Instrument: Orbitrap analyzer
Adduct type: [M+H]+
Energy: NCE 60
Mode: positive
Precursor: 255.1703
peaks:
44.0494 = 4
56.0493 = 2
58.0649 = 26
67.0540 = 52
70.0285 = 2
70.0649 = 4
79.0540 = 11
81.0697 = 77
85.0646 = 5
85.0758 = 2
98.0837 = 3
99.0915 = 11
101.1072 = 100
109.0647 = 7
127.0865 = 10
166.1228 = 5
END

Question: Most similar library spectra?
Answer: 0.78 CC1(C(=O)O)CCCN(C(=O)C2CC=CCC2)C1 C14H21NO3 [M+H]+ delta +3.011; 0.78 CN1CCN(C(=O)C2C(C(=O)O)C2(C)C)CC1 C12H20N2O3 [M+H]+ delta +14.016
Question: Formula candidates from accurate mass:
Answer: C13H22N2O3 (-0.1 ppm), C11H24F2N2S (+0.8 ppm), C7H23N6O2P (+4.0 ppm), C10H23FN2O4 (-4.6 ppm); 5 CHNOPSFCl formulas within 5 ppm
Question: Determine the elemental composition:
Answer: C13H22N2O3
Question: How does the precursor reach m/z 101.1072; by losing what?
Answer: C8H10O3
Question: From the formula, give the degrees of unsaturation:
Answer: 4
Question: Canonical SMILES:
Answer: CN1CCN(C(=O)CC2(C(=O)O)CCCC2)CC1
